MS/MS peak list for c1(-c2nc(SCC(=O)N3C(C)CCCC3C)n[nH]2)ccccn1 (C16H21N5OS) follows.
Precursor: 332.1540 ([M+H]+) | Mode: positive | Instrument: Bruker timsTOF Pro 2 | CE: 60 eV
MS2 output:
70.065, 3 = C4H8N+; 78.034, 33 = C5H4N+; 92.050, 9 = C6H6N+; 105.046, 100; 112.113, 15 = C7H14N+; 114.128, 5 = C7H16N+; 122.007, 6; 132.057, 16; 147.067, 2 = C7H7N4+; 163.033, 3; 191.039, 4 = C8H7N4S+
CCS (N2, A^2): 183.1
